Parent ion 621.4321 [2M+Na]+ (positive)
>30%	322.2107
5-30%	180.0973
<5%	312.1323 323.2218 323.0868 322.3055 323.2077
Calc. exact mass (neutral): 299.2209. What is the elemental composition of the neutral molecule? C15H29N3O3. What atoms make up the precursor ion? C30H58N6NaO6+. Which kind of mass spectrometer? Bruker timsTOF Pro 2. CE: 60 eV. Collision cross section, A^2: 258.9.
